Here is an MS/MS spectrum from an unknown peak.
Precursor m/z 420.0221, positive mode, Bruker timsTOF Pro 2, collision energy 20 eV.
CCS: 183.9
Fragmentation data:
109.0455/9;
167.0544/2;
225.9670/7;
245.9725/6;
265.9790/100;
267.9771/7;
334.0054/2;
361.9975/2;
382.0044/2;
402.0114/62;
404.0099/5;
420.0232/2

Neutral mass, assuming [M+H]+: 420.0221 - 1.0073 = 419.0148 Da.
Allowing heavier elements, C17H14BrF4NO2 fits at +1.0 ppm (RDBE 9).
Assigned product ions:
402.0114 C17H13BrF4NO+, loss of water (H2O)
265.9790 C9H8BrF3N+, loss of C8H7FO2
245.9725 C9H7BrF2N+, loss of C8H8F2O2
Substructure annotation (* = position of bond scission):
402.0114 *CC(NC(=O)Cc1ccc(F)cc1)c1ccc(Br)cc1C(F)(F)F
265.9790 *CC(N*)c1ccc(Br)cc1C(F)(F)F
Identified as N-{1-[4-bromo-2-(trifluoromethyl)phenyl]-2-hydroxyethyl}-2-(4-fluorophenyl)acetamide (C17H14BrF4NO2); SMILES: c1cc(CC(=O)NC(CO)c2ccc(Br)cc2C(F)(F)F)ccc1F
